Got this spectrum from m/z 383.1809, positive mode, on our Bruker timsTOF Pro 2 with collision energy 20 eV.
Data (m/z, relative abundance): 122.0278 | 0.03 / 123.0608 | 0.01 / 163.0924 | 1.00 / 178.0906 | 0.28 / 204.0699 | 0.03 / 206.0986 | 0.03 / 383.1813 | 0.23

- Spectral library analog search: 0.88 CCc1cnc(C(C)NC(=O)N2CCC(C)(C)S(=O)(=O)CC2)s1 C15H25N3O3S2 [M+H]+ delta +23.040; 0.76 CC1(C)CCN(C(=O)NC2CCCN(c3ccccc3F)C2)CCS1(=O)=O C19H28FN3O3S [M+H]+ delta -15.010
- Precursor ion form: [M+H]+
- Which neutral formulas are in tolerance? C19H27FN2O3S (+2.6 ppm), C16H26ClF3N4O (-2.9 ppm), C12H24F2N8O2S (+6.6 ppm), C10H26F3N6O4P (+8.1 ppm); 86 CHNOPSFCl formulas within 10 ppm
- What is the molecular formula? C19H27FN2O3S
- Which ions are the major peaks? 178.0906 C7H16NO2S+, 163.0924 C11H12F+
- Tentative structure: Cc1cc(C(NC(=O)N2CCC(C)(C)S(=O)(=O)CC2)C2CC2)ccc1F
